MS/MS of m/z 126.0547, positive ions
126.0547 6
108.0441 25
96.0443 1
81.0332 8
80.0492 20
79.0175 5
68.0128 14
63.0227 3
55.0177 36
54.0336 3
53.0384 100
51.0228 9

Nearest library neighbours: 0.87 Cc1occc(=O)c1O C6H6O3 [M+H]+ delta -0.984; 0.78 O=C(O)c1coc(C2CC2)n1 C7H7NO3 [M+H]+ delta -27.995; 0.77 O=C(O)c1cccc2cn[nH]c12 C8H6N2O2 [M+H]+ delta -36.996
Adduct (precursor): [M+H]+
Possible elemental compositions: C6H7NO2 (-2.0 ppm)
Elemental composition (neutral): C6H7NO2
Which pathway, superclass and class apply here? Alkaloids / Nicotinic acid alkaloids
What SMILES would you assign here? OCc1ccc(O)cn1
Best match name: 6-(hydroxymethyl)pyridin-3-ol
In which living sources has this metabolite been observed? Codonopsis pilosula
Instrument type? Orbitrap ID-X
Collision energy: 60% (normalized)
